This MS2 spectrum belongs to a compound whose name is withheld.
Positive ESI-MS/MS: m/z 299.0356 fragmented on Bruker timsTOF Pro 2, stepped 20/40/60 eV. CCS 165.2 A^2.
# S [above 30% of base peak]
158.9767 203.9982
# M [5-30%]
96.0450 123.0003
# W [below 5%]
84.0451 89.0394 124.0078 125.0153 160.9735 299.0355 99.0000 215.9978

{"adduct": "[M+H]+", "formula": "C13H12Cl2N2O2", "groups": "amide, benzene ring, aryl chloride", "smiles": "Cc1oncc1CNC(=O)Cc1c(Cl)cccc1Cl"}
